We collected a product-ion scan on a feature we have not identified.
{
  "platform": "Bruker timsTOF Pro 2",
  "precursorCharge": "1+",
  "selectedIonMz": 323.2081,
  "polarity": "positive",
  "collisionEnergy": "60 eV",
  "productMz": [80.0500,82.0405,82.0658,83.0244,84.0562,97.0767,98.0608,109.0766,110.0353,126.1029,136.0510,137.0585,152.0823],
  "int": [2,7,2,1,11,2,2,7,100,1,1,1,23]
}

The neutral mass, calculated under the [M+H]+ assumption, is 323.2081 - 1.0073 = 322.2008 Da.
Taking C16H26N4O3 from the 18 candidates at 10 ppm (+1.0 ppm error, RDBE 6).
Main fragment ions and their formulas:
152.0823 C7H10N3O+, loss of C9H17NO2
109.0766 C6H9N2+, loss of C10H18N2O3
Proposed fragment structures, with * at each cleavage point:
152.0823 *C(=O)Nc1cnn(*)c1C(C)C
109.0766 *c1cnn(*)c1C(C)C
The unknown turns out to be (1r,3r)-3-({[1-(2-methylpropyl)-5-(propan-2-yl)-1H-pyrazol-4-yl]carbamoyl}amino)cyclobutane-1-carboxylic acid; its formula is C16H26N4O3 and its SMILES is CC(C)Cn1ncc(NC(=O)NC2CC(C(=O)O)C2)c1C(C)C.
WARNING: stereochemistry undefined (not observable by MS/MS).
